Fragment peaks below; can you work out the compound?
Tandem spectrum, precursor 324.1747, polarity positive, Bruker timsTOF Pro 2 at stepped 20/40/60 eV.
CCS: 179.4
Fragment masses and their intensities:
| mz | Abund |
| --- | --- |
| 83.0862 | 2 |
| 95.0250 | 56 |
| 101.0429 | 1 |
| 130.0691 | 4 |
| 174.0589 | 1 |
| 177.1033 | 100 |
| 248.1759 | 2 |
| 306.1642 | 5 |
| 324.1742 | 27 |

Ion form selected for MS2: [M+H]+
Monoisotopic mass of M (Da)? 323.1667
Molecular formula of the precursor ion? C16H26N3O2S+
Annotate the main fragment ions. 306.1642 C16H24N3OS+, 177.1033 C10H13N2O+, 95.0250 C4H3N2O+
m/z 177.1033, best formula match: C10H13N2O+
Neutral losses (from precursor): H2O (water) to 306.1642
What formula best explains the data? C16H25N3O2S
Count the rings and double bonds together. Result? 6
Groups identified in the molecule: amide; pyrazole
Please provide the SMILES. CC1CN(C(=O)c2cnn(CC3CCCC3)c2)CCS(=O)C1
Molecule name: 4-[1-(cyclopentylmethyl)-1H-pyrazole-4-carbonyl]-6-methyl-1lambda4,4-thiazepan-1-one
